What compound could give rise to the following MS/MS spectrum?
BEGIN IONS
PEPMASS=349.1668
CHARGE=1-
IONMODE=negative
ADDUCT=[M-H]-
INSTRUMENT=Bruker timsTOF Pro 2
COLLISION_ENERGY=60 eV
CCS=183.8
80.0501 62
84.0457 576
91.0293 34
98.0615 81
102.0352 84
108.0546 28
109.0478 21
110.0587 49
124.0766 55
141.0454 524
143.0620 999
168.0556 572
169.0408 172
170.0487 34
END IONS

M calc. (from [M-H]-): 349.1668 + 1.0073 = 350.1741 Da
Formula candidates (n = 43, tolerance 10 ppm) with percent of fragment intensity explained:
C20H22N4O2 -0.6 ppm, 99%
C17H23FN4O3 -3.8 ppm, 99%
C13H19FN10O +3.8 ppm, 99%
Tie-break: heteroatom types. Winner C20H22N4O2 (-0.6 ppm, RDBE 12); runner-up C17H23FN4O3 needs more element kinds.
Here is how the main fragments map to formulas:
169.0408 C10H5N2O-, loss of C10H16N2O
168.0556 C10H6N3-, loss of C10H15NO2
143.0620 C9H7N2-, loss of C11H14N2O2
141.0454 C9H5N2-, loss of C11H16N2O2
102.0352 C7H4N-, loss of C13H17N3O2
98.0615 C5H8NO-, loss of C15H13N3O
84.0457 C4H6NO-, loss of C16H15N3O
This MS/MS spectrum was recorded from O=C(C1CC1)N1CC2CCC(C1)N2C(=O)c1ccccc1-c1ncc[nH]1, which has the formula C20H22N4O2.
